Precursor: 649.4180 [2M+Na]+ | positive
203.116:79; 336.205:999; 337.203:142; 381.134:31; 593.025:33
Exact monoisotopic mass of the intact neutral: 313.2154
Assigned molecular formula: C19H27N3O
What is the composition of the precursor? C38H54N6NaO2+
What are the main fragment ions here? 336.205 C19H27N3NaO+, 203.116 C10H16N2NaO+
Q: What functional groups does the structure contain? urea; pyridine; piperidine
Which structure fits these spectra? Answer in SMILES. O=C(NC1CC1C1CCC1)N1CCC(Cc2cccnc2)CC1
Molecule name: rac-N-[(1R,2S)-2-cyclobutylcyclopropyl]-4-[(pyridin-3-yl)methyl]piperidine-1-carboxamide
MS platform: Bruker timsTOF Pro 2
Collision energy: 20/40/60 eV combined
